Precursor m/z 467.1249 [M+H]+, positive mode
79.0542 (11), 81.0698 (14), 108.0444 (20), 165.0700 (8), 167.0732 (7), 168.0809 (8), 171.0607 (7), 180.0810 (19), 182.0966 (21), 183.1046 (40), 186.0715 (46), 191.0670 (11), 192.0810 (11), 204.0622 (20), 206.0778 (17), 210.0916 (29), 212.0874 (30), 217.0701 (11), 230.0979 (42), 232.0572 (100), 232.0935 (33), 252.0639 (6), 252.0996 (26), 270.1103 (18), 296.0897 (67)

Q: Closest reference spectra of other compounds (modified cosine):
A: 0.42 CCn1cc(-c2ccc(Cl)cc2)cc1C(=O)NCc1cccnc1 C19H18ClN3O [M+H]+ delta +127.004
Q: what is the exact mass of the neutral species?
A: 466.1174
Q: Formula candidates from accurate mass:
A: C22H21F3N2O4S (+0.5 ppm), C20H24ClN4O5P (+0.7 ppm), C16H27Cl2F3N4O2S (-1.6 ppm), C19H20ClF5N4O2 (-4.0 ppm); 193 CHNOPSFCl formulas within 5 ppm
Q: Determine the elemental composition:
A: C22H21F3N2O4S
Q: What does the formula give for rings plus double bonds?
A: 12
Q: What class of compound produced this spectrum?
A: Benzene and substituted derivatives / Anilides
Q: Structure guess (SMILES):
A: Cc1c(C(=O)Nc2ccc(S(C)(=O)=O)cc2)cn(CCO)c1-c1ccccc1C(F)(F)F
Q: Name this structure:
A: Esaxerenone
Q: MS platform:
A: Orbitrap ID-X
Q: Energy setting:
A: 60% (normalized)
